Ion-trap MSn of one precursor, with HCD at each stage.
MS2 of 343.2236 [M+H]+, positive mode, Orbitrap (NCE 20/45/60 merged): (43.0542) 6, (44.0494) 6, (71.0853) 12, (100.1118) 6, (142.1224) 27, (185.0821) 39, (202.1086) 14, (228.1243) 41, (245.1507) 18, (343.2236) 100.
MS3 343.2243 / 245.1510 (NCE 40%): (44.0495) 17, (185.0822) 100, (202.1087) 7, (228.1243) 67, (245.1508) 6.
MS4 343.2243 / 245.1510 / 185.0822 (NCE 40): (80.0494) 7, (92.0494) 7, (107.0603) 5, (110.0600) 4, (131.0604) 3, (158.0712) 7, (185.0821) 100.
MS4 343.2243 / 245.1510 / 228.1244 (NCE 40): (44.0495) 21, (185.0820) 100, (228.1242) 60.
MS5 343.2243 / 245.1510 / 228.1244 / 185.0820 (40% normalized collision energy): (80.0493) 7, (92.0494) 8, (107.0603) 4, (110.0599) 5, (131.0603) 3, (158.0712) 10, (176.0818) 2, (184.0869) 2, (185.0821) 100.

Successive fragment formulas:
C18H27N6O+, minus C6H10O gives C12H17N6+, minus C2H8N2 gives C10H9N4+
C18H27N6O+, minus C6H10O gives C12H17N6+, minus H3N gives C12H14N5+, minus C2H5N gives C10H9N4+
1. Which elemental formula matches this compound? C18H26N6O
2. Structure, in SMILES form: CCC(CC)C(=O)NCCNc1ccc(Nc2cccc(C)n2)nn1
